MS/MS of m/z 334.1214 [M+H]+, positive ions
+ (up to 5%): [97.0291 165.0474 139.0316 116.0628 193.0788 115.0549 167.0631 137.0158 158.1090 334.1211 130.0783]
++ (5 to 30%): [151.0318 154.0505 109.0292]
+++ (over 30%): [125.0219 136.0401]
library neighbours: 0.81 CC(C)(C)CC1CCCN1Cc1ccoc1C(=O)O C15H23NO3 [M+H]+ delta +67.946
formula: C18H20ClNO3
precursor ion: C18H21ClNO3+
groups: carboxylic acid, tertiary amine, benzene ring, pyrrolidine, furan, aryl chloride
smiles: CC1(C)C(c2ccc(Cl)cc2)CCN1Cc1ccoc1C(=O)O
instrument: Bruker timsTOF Pro 2
collision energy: 40 eV
ccs: 176.2
